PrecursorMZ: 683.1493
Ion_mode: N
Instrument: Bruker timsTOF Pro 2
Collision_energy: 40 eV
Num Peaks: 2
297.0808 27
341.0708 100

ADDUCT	[2M-H]-
FORMULA	C15H16ClFN2O4
FRAGMENTS	341.0708 C15H15ClFN2O4-; 297.0808 C14H15ClFN2O2-
SMILES	CNC(=O)C1CCC(C(=O)O)N(C(=O)c2ccc(F)c(Cl)c2)C1
